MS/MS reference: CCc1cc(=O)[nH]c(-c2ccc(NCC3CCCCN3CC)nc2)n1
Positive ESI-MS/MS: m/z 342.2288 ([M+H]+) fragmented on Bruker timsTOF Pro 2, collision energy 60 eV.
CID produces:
126.1284 / 100% C8H16N+
112.1128 / 32% C7H14N+
84.0814 / 25% C5H10N+
72.0816 / 24% C4H10N+
200.0829 / 22% C11H10N3O+
98.0969 / 17% C6H12N+
241.1092 / 16% C13H13N4O+
217.1091 / 15% C11H13N4O+
79.0550 / 13% C6H7+
229.1092 / 12% C12H13N4O+
81.0706 / 11% C6H9+
120.0559 / 8%
